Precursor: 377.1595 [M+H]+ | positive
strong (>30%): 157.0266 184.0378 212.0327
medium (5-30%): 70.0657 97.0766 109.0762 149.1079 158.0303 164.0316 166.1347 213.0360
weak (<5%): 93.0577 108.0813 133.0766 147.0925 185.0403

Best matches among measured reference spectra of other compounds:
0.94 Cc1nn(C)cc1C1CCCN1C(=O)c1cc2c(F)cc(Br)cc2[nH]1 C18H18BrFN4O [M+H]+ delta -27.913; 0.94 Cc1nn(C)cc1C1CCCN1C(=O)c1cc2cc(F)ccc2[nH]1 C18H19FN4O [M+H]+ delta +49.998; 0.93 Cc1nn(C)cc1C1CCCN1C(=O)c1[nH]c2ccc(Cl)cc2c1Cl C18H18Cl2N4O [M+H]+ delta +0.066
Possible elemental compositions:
C20H24O7 (+0.1 ppm), C17H24F3N2O2P (-1.4 ppm), C19H19F3N4O (+3.0 ppm), C13H21F5N4O3 (-3.1 ppm); 102 CHNOPSFCl formulas within 10 ppm
Which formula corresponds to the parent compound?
C19H19F3N4O
Elucidated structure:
Cc1nn(C)cc1C1CCCN1C(=O)c1cc2ccc(C(F)(F)F)cc2[nH]1
Instrument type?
Bruker timsTOF Pro 2
CE:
60 eV
CCS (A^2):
196.8
